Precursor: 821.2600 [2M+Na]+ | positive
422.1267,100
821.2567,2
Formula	C19H21N5O3S
Precursor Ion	C38H42N10NaO6S2+
Instrument	Bruker timsTOF Pro 2
Collision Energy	20 eV
Ccs	273.1
